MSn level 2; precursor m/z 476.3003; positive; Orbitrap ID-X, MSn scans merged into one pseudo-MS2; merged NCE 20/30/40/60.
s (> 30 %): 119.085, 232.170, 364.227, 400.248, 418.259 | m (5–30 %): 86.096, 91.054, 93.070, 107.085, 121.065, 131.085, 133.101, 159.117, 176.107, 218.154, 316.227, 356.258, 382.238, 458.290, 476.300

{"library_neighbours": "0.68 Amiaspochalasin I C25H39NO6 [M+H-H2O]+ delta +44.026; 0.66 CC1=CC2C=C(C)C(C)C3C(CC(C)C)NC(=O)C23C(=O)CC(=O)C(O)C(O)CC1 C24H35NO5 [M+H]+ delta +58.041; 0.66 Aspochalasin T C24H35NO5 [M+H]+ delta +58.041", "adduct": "[M+H]+", "candidate_formulas": "C17H39F2N7O6 (+0.1 ppm), C27H41NO6 (-0.8 ppm), C18H43F2N7OS2 (-1.8 ppm), C23H43ClFN5S (+3.9 ppm), C25H40F3NO4 (+4.4 ppm); 40 CHNOPSFCl formulas within 5 ppm", "formula": "C27H41NO6", "class": "Phenylpropanoids and polyketides > Macrolides and analogues", "smiles": "CC1=CC2C=C(C)C(C)C3C(CC(C)C)NC(=O)C23OC(=O)CC2OC(C)(C)OC2C(O)CC1"}
